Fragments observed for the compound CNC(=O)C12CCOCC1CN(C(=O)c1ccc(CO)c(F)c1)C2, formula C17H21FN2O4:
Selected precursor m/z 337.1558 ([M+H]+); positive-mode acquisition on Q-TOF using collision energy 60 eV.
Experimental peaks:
1) peak 77.038 / 5 C6H5+
2) peak 81.013 / 4
3) peak 97.045 / 7 C6H6F+
4) peak 105.034 / 2 C7H5O+
5) peak 107.029 / 100 C7H4F+
6) peak 125.040 / 6 C7H6FO+
7) peak 153.035 / 34 C8H6FO2+
CCS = 179.2
